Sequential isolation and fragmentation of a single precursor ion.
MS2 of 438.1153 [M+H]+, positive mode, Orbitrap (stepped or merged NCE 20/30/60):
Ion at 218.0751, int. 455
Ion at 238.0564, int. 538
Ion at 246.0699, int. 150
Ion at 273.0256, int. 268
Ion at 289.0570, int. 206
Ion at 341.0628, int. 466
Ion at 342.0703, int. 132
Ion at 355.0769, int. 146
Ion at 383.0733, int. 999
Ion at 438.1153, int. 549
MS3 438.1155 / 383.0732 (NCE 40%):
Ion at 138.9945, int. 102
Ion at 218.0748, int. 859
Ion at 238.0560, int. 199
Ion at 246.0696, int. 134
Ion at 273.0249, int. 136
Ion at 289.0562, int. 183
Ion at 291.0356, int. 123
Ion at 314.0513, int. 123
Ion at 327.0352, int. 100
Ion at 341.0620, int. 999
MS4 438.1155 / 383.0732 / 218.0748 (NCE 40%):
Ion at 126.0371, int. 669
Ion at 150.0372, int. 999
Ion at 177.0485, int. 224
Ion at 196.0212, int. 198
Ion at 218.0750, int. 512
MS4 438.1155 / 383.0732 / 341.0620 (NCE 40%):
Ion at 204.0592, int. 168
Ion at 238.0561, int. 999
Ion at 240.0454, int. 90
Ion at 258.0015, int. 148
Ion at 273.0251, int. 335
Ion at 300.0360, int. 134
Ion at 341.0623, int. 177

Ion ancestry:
C22H21ClN5OS+, minus C3H5N gives C19H16ClN4OS+, minus C8H4ClNO gives C11H12N3S+
C22H21ClN5OS+, minus C3H5N gives C19H16ClN4OS+, minus C2H2O gives C17H14ClN4S+
formula	C22H20ClN5OS
name	(+)-JQ1 PA
smiles	C#CCNC(=O)CC1N=C(c2ccc(Cl)cc2)c2c(sc(C)c2C)-n2c(C)nnc21
